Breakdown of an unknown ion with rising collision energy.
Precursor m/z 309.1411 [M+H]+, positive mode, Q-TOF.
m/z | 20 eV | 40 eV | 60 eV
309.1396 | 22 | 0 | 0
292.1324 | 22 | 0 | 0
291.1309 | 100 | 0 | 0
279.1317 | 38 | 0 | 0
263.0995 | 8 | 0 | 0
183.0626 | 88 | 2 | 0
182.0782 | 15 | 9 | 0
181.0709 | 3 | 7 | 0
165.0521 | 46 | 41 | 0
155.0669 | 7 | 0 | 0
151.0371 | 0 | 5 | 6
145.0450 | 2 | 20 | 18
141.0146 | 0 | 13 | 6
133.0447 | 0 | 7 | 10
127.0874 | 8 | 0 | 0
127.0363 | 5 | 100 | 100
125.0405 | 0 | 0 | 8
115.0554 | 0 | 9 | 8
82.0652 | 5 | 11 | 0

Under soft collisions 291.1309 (C16H17F2N2O+) leads; under hard collisions 127.0363 (C7H5F2+) leads.
Q: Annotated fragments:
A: 291.1309 C16H17F2N2O+; 279.1317 C15H17F2N2O+; 183.0626 C10H9F2O+; 182.0782 C10H10F2N+; 165.0521 C10H7F2+; 145.0450 C10H6F+; 141.0146 C7H3F2O+; 127.0363 C7H5F2+
Q: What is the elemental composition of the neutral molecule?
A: C16H18F2N2O2
Q: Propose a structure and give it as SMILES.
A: CCC(C)(C#N)C(=O)NC1CCOC1c1ccc(F)c(F)c1
